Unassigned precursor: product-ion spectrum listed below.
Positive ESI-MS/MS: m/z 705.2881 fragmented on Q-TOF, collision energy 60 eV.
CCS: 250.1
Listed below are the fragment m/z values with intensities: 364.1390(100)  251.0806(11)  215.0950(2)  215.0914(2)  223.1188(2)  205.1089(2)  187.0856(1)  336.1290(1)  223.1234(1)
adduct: [2M+Na]+
formula: C17H19N5O3
groups: amide; methoxy; nitrile; benzene ring; pyrrolidine
smiles: COC1CN(C(=O)COc2ccccc2C#N)CC1c1cn(C)nn1
